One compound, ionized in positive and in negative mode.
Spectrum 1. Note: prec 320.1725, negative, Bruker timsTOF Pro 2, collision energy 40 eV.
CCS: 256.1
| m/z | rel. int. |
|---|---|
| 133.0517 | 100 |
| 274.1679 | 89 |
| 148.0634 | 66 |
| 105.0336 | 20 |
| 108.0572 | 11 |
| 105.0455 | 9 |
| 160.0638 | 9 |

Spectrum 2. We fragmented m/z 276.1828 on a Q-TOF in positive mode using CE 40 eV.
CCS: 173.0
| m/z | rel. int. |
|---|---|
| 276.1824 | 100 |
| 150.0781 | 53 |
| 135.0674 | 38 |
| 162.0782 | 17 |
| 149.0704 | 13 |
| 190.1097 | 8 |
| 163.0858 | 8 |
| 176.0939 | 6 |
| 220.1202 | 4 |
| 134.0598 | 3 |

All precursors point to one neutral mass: 275.1743 from 320.1725 as [M+HCOO]-; 275.1755 from 276.1828 as [M+H]+.
FORMULA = C14H21N5O
FRAGMENTS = from the [M+H]+ precursor, 190.1097 C9H12N5+, 176.0939 C8H10N5+, 162.0782 C7H8N5+, 150.0781 C6H8N5+, 135.0674 C6H7N4+
SMILES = Cc1nnc2ccc(NCC3CCOC(C)(C)C3)nn12
NAME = N-[(2,2-dimethyloxan-4-yl)methyl]-3-methyl-[1,2,4]triazolo[4,3-b]pyridazin-6-amine
